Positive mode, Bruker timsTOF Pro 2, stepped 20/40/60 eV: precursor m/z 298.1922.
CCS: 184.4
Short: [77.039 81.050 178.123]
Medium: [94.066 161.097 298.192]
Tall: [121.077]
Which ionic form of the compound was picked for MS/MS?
[M+H]+
Determine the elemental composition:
C18H23N3O
Any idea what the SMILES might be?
CC(C)(C)c1cccc(C(=O)NC2CCc3cn[nH]c3C2)c1
